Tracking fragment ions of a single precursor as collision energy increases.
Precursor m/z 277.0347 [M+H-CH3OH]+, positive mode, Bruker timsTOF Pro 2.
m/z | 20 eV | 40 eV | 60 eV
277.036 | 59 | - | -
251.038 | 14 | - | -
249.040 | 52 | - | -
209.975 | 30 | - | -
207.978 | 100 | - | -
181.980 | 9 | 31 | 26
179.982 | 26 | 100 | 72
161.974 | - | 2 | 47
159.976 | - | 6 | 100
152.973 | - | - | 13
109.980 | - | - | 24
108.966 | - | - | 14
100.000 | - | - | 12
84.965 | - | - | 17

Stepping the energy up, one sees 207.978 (C7H2ClF3NO+) lose its lead to 159.976 (C6HClF2N+).
{"formula": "C12H12ClF3N2O2", "name": "rac-3-chloro-N-[(1R,2S)-2-methoxy-2-methylcyclopropyl]-5-(trifluoromethyl)pyridine-2-carboxamide", "smiles": "COC1(C)CC1NC(=O)c1ncc(C(F)(F)F)cc1Cl"}
